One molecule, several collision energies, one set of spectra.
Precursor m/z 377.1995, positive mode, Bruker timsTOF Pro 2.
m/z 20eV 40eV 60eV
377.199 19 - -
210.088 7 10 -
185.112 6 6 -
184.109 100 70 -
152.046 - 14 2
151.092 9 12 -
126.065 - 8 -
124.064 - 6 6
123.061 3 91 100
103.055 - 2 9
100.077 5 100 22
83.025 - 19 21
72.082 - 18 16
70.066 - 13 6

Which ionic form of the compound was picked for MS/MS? [M+H]+
Top-ranked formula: C19H25FN4O3
Structure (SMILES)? Cc1noc(C2CN(C(=O)NC(C)Cc3ccc(F)cc3C)CC(C)O2)n1
